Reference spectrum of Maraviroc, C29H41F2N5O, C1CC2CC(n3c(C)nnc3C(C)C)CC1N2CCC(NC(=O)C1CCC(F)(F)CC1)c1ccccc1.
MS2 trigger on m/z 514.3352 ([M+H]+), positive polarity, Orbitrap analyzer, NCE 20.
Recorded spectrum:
tall (above 30% of base peak)	389.2403 [C23H31F2N2O+]
medium (5-30%)	280.1511 [C16H20F2NO+] 514.3351 [C29H42F2N5O+]
short (below 5%)	124.1117 [C8H14N+]
